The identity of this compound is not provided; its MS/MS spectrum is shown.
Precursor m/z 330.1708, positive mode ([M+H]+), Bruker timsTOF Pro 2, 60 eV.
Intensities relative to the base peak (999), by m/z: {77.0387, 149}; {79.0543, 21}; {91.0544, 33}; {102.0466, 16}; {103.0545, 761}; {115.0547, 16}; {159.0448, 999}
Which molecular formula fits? C19H23NO4
Can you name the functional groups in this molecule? amide, alcohol, benzene ring, pyrrolidine, furan
Q: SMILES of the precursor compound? Cc1ccc2oc(C(=O)N3CCCC3C3COCCC3O)cc2c1
